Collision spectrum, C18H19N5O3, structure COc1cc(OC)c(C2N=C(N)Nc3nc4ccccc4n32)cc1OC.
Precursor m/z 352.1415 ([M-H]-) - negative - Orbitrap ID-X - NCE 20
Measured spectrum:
strong (>30%): 44.998 132.056 157.051
medium (5-30%): 320.113 352.139
weak (<5%): 41.014 184.061 248.081 278.091
